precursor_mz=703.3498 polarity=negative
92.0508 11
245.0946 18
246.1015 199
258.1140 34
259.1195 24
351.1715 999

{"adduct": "[2M-H]-", "formula": "C21H24N2O3", "rdbe": "11", "groups": "carboxylic acid, amide, benzene ring, pyridine", "smiles": "Cc1ccccc1CN(Cc1ccccn1)C(=O)C1CCC(C(=O)O)C1", "name": "3-{[(2-methylphenyl)methyl][(pyridin-2-yl)methyl]carbamoyl}cyclopentane-1-carboxylic acid", "instrument": "Bruker timsTOF Pro 2", "collision_energy": "20/40/60 eV combined", "ccs": "264.3"}
